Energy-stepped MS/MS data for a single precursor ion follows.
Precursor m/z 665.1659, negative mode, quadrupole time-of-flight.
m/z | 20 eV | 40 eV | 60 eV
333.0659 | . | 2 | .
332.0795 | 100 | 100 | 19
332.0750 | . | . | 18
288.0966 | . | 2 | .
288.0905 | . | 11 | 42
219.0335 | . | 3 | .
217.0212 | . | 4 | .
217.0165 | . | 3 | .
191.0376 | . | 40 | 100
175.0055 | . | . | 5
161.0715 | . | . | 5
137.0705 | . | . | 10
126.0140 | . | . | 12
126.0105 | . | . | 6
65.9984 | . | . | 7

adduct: [2M-H]-
fragments: 288.0905 C15H15ClN3O-; 191.0376 C10H8ClN2-
formula: C16H16ClN3O3
smiles: Cc1c(C(=O)N2CCCC2C(=O)O)cnn1-c1cccc(Cl)c1
